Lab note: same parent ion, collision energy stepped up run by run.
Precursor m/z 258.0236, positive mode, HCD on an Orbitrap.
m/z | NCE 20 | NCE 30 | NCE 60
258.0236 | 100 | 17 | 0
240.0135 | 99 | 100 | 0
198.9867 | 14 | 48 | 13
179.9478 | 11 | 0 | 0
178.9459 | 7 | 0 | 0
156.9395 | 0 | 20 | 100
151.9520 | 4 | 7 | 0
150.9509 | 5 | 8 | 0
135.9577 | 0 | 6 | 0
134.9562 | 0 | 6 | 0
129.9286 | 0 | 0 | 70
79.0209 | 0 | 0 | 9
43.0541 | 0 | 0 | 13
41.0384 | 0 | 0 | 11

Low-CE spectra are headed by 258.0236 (C9H13BrN3O+); high-CE spectra are headed by 156.9395 (C4H2BrN2+).
{"adduct": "[M+H]+", "fragments": "240.0135 C9H11BrN3+, 198.9867 C7H8BrN2+, 156.9395 C4H2BrN2+, 43.0541 C3H7+, 41.0384 C3H5+", "formula": "C9H12BrN3O", "smiles": "CNC(=O)c1nc(C(C)C)ncc1Br"}
